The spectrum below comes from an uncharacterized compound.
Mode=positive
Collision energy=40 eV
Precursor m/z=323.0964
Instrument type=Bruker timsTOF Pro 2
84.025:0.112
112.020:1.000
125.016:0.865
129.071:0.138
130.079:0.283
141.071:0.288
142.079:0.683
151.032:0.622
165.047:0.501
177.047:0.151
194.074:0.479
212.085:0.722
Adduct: [M+H]+
Formula: C16H16ClFN2O2
Smiles: O=C(c1cc(F)c[nH]1)N1CC(CO)C(c2ccc(Cl)cc2)C1
